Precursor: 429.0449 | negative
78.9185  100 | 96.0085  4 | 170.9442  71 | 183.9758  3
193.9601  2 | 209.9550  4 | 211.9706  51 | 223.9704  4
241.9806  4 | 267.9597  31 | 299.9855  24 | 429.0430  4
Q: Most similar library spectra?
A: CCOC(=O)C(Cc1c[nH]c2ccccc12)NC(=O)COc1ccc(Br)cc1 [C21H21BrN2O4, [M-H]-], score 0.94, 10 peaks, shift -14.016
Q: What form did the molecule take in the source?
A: [M-H]-
Q: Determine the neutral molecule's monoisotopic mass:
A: 430.0528
Q: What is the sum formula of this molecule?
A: C20H19BrN2O4
Q: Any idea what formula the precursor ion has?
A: C20H18BrN2O4-
Q: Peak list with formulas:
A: 299.9855 C11H11BrNO4-; 267.9597 C10H7BrNO3-; 211.9706 C8H7BrNO-; 170.9442 C6H4BrO-; 78.9185 Br-
Q: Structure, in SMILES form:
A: COC(=O)C(Cc1c[nH]c2ccccc12)NC(=O)COc1ccc(Br)cc1
Q: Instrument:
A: Orbitrap ID-X, MSn scans merged into one pseudo-MS2
Q: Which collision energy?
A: merged NCE 15/20/40/60
